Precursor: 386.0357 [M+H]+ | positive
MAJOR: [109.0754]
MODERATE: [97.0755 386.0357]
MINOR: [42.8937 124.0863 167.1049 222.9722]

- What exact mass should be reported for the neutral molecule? 385.0287
- Deduce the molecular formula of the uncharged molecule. C14H16IN3O2
- What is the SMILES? Cc1nn(C)cc1CNC(=O)COc1ccc(I)cc1
- Instrument: Orbitrap ID-X
- Which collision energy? NCE 20
